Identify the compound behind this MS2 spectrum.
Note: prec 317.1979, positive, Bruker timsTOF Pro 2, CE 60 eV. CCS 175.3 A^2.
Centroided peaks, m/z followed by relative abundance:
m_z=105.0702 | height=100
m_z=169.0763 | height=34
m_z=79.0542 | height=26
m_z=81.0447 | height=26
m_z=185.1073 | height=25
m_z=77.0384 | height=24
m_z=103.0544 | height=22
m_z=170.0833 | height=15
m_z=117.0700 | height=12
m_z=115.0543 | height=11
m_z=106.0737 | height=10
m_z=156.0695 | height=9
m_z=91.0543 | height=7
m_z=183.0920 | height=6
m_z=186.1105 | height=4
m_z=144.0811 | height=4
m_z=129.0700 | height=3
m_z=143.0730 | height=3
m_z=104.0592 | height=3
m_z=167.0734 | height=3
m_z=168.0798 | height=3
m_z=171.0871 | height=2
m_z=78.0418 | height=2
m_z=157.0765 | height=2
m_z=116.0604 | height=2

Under [M+H]+, neutral M equals 317.1979 - 1.0073 = 316.1906 Da.
Only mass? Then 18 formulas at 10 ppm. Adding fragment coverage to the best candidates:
C17H24N4O2 +2.2 ppm, 89%
C10H21FN10O +7.1 ppm, 89%
C12H22F2N8 -9.3 ppm, 73%
Candidate C17H24N4O2 preferred (+2.2 ppm, RDBE 8); candidates such as C10H21FN10O achieve the same coverage only with more heteroatom kinds.
Interpreting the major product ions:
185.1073 C12H13N2+, loss of C5H12N2O2
183.0920 C12H11N2+, loss of C5H14N2O2
169.0763 C11H9N2+, loss of C6H16N2O2
105.0702 C8H9+, loss of C9H16N4O2
103.0544 C8H7+, loss of C9H18N4O2
91.0543 C7H7+, loss of C10H18N4O2; benzyl/tropylium
81.0447 C4H5N2+, loss of C13H20N2O2
79.0542 C6H7+, loss of C11H18N4O2
77.0384 C6H5+, loss of C11H20N4O2; phenyl
These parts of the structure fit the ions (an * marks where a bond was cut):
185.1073 *Cc1nccn1CCc1ccccc1
183.0920 *Cc1nccn1CCc1ccccc1
169.0763 *c1nccn1CCc1ccccc1
105.0702 *CCc1ccccc1
Identification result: 3-(2-hydroxy-2-methylpropyl)-1-{[1-(2-phenylethyl)-1H-imidazol-2-yl]methyl}urea (C17H24N4O2) with SMILES n1ccn(CCc2ccccc2)c1CNC(=O)NCC(C)(C)O.
